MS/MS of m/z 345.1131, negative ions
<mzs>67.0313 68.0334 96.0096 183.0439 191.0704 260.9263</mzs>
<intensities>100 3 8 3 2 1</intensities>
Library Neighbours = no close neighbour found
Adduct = [M-H]-
Formula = C17H19ClN4O2
Groups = amide, lactam, benzene ring, imidazole, aryl chloride
Smiles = CN1C(=O)CC(C(=O)NCCn2ccnc2)C1c1cccc(Cl)c1
Name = 2-(3-chlorophenyl)-N-[2-(1H-imidazol-1-yl)ethyl]-1-methyl-5-oxopyrrolidine-3-carboxamide
Instrument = Bruker timsTOF Pro 2
Collision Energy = 60 eV
Ccs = 186.2
